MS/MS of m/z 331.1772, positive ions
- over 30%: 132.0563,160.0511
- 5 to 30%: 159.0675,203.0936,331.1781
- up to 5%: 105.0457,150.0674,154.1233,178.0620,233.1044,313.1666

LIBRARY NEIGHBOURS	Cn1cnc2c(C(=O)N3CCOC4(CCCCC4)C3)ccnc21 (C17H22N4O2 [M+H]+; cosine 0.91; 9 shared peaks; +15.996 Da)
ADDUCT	[M+H]+
CANDIDATE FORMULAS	C17H22N4O3 (+2.2 ppm), C15H27N2O4P (-2.8 ppm), C11H24F2N4O5 (-4.7 ppm); 39 CHNOPSFCl formulas within 10 ppm
FORMULA	C17H22N4O3
SMILES	Cn1cnc2c(C(=O)N3CCOCC4(CCOCC4)C3)ccnc21
INSTRUMENT	Bruker timsTOF Pro 2
COLLISION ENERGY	40 eV
CCS	177.1
